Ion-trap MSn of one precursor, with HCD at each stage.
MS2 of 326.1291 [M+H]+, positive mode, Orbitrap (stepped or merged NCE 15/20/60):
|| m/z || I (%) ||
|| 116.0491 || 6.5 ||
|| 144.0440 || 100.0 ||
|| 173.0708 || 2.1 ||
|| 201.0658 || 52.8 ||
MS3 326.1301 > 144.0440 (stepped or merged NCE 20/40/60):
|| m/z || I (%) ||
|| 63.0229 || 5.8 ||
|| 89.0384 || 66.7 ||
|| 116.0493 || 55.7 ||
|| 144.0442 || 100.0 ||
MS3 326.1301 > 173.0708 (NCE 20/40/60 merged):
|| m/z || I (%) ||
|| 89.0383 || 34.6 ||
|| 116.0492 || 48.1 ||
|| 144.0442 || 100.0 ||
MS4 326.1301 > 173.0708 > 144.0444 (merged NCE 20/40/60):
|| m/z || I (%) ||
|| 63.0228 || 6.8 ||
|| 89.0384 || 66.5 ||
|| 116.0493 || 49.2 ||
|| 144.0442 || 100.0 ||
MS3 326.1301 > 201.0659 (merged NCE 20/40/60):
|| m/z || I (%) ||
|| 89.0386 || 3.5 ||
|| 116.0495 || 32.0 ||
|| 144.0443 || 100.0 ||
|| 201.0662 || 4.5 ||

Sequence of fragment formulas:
C18H17FN3O2+ -(C9H11FN2O)-> C9H6NO+
C18H17FN3O2+ -(C8H8FNO)-> C10H9N2O+ -(CH3N)-> C9H6NO+
C18H17FN3O2+ -(C7H8FN)-> C11H9N2O2+
Formula	C18H16FN3O2
Smiles	c12ccccc1c(C(=O)NCC(=O)Nc1ccc(C)c(F)c1)c[nH]2
